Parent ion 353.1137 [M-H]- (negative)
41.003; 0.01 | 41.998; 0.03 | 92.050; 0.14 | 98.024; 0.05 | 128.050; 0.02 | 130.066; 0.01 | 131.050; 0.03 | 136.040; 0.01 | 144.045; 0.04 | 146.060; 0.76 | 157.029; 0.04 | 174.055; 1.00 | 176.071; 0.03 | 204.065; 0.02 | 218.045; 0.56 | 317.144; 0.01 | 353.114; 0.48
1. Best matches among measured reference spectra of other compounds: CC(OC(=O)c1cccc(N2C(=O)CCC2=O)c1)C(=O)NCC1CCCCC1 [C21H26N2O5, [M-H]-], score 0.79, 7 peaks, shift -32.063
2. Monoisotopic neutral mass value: 354.1216
3. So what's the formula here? C19H18N2O5
4. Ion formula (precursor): C19H17N2O5-
5. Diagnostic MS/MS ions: 41.998 = cyanate
6. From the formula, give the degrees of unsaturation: 12
7. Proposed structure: c1ccc(C(=O)O)cc1NC(=O)C1CC(=O)N(c2cccc(OC)c2)C1
8. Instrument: Orbitrap ID-X
9. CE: NCE 20/30/60 merged
